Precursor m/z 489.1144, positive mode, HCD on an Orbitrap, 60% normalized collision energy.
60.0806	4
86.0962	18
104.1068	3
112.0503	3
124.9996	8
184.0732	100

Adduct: [M]+
Formula: C14H27N4O11P2+
Precursor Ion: C14H27N4O11P2+
Fragments: 184.0732 C5H15NO4P+, 124.9996 C2H6O4P+, 112.0503 C4H6N3O+, 86.0962 C5H12N+, 60.0806 C3H10N+
Smiles: C[N+](C)(C)CCOP(=O)(O)OP(=O)(O)OCC1OC(n2ccc(N)nc2=O)C(O)C1O
Name: CDP-choline
Reported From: Homo sapiens, Caenorhabditis elegans
